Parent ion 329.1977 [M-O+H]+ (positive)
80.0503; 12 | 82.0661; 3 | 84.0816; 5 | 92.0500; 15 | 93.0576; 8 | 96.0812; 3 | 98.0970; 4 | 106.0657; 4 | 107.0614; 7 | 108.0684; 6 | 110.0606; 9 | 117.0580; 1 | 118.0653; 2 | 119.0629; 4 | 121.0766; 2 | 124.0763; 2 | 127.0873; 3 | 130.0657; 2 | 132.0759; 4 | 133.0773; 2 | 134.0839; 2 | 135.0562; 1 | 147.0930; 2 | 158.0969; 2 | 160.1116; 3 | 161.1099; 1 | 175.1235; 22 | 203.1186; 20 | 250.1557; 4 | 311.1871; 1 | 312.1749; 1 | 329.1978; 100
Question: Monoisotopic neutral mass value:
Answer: 344.1848
Question: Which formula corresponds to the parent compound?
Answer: C18H24N4O3
Question: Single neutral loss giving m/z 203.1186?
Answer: C6H10N2O
Question: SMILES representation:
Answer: COc1cc(CN2CCC(Oc3cccnc3N3CCCC3)C2)on1
Question: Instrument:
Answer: Bruker timsTOF Pro 2
Question: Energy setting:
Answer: 20/40/60 eV combined
Question: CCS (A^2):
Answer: 176.7
